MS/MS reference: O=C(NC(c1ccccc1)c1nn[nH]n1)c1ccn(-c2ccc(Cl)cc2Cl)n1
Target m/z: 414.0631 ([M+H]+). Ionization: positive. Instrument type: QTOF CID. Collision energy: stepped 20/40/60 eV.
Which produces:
strong (>30%): 238.9780 [C10H5Cl2N2O+] 131.0608 103.0544
medium (5-30%): 344.0349 [C17H12Cl2N3O+] 256.0044 [C10H8Cl2N3O+] 176.0143 77.0387 [C6H5+]
weak (<5%): 175.0071 102.0468
